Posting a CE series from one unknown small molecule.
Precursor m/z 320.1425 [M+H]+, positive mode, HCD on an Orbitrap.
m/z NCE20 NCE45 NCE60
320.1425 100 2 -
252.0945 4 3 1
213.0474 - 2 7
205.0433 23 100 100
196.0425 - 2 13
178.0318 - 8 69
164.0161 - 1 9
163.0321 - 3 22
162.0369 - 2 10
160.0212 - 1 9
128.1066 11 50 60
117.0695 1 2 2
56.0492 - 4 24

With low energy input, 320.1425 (C16H22N3O2S+) is the prominent product ion; with high energy input, 205.0433 (C10H9N2OS+) is.
FORMULA	C16H21N3O2S
SMILES	CC1OCCN(Cc2nc3sc4c(c3c(=O)[nH]2)CCC4)C1C
